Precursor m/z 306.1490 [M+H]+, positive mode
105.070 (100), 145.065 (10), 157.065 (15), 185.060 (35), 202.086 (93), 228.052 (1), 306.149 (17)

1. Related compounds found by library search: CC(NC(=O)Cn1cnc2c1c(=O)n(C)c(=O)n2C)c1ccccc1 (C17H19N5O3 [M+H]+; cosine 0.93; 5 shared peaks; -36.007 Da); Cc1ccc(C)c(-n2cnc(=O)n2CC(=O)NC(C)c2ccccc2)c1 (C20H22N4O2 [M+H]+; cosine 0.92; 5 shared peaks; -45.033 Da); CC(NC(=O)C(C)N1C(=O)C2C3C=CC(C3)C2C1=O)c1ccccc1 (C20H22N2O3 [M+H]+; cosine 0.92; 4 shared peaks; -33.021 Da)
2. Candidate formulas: C12H21ClFN5O (-0.5 ppm), C20H19NO2 (+0.5 ppm), C15H20ClN5 (+3.3 ppm), C8H22F2N5O3P (-3.6 ppm); 15 CHNOPSFCl formulas within 5 ppm
3. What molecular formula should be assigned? C20H19NO2
4. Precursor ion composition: C20H20NO2+
5. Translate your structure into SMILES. CC(NC(=O)COc1cccc2ccccc12)c1ccccc1
6. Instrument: Orbitrap ID-X
7. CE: NCE 15%
